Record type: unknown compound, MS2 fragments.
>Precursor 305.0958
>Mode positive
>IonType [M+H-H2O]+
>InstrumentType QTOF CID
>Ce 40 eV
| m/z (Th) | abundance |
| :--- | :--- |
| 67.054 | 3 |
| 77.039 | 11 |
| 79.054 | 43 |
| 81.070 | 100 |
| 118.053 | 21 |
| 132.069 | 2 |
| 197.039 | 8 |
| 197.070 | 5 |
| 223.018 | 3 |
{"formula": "C15H18N2O4S", "smiles": "c1cc(-c2noc(CC3(O)CCCC3)n2)ccc1S(C)(=O)=O", "name": "1-{[3-(4-methanesulfonylphenyl)-1,2,4-oxadiazol-5-yl]methyl}cyclopentan-1-ol"}
